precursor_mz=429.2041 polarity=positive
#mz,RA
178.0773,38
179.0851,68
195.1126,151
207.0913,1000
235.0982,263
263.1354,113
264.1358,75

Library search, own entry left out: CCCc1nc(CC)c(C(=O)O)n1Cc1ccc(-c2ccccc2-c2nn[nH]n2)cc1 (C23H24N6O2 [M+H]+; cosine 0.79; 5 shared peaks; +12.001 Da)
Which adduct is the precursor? [M+H-H2O]+
Formulas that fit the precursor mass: C20H35Cl2F3N2O (-1.0 ppm), C24H26N6O3 (+1.7 ppm), C26H32F2O2S (-3.9 ppm), C10H28F5N10O2P (+4.3 ppm); 86 CHNOPSFCl formulas within 5 ppm
Which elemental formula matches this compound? C24H26N6O3
Write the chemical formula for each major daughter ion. 235.0982 C14H11N4+; 207.0913 C14H11N2+; 195.1126 C10H15N2O2+
So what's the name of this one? Olmesartan
Assigned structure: CCCc1nc(C(C)(C)O)c(C(=O)O)n1Cc1ccc(-c2ccccc2-c2nn[nH]n2)cc1
Instrument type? Orbitrap ID-X
CE: NCE 20
